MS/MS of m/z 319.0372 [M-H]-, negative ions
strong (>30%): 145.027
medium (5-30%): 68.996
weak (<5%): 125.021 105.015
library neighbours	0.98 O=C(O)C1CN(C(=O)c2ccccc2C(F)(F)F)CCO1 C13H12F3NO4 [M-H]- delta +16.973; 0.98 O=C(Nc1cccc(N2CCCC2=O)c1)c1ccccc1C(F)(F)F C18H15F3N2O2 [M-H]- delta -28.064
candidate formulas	C12H11F3N2O3S (+0.7 ppm), C11H13ClF4O4 (+2.0 ppm), C16H13ClO5 (-2.1 ppm), C9H13Cl2F3N4O (+8.2 ppm), C8H7F3N8OS (+9.1 ppm); 97 CHNOPSFCl formulas within 10 ppm
formula	C12H11F3N2O3S
smiles	Cc1noc(C)c1NS(=O)(=O)c1ccccc1C(F)(F)F
instrument	Bruker timsTOF Pro 2
collision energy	60 eV
ccs	157.3
